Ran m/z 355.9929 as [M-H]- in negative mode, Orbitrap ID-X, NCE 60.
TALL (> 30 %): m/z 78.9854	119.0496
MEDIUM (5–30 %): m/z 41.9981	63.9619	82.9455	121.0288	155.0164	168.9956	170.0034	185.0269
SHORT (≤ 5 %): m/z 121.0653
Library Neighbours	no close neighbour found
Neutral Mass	357.0005
Formula	C12H14Cl2FNO4S
Fragments	155.0164 C7H7O2S-, 82.9455 CHCl2-, 78.9854 CH3O2S-, 63.9619 O2S-, 41.9981 CNO-
Rdbe	5
Class	Benzenesulfonyl compounds
Smiles	CS(=O)(=O)c1ccc(C(O)C(CF)NC(=O)C(Cl)Cl)cc1
Name	Florfenicol
